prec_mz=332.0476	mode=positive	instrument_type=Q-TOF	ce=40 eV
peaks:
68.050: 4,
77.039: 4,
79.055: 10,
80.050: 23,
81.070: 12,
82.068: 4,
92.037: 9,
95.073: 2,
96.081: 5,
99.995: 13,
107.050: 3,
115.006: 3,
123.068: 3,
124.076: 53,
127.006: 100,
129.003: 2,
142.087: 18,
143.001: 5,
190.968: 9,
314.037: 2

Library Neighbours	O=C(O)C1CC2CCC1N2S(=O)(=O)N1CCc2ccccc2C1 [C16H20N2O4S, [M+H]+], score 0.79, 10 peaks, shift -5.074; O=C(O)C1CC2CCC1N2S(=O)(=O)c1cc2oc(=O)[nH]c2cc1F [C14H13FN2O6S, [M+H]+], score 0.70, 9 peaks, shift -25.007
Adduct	[M+H]+
Candidate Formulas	C9H15ClFN3O5S (-0.5 ppm), C12H14ClN3O4S (+2.9 ppm), C13H12F2NO5P (-5.4 ppm), C13H15ClFN3S2 (+7.0 ppm); 94 CHNOPSFCl formulas within 10 ppm
Formula	C12H14ClN3O4S
Groups	carboxylic acid, sulfonamide, pyridine, pyrrolidine, aryl chloride
Smiles	Nc1ncc(Cl)cc1S(=O)(=O)N1C2CCC1C(C(=O)O)C2
